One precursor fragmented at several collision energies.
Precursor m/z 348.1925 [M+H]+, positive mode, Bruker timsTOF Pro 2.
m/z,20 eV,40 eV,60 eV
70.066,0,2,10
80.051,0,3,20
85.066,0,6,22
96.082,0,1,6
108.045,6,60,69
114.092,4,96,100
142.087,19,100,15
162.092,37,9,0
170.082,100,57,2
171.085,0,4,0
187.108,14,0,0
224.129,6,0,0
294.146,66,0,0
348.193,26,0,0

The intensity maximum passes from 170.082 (C8H12NO3+) at low energy to 114.092 (C6H12NO+) at high energy.
fragments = 294.146 C14H20N3O4+; 187.108 C8H15N2O3+; 170.082 C8H12NO3+; 162.092 C10H12NO+; 142.087 C7H12NO2+; 114.092 C6H12NO+; 108.045 C6H6NO+; 85.066 C5H9O+
formula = C18H25N3O4
smiles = C1CC1COc1ccc(CNC(=O)CN2CCCCC(O)C2=O)cn1
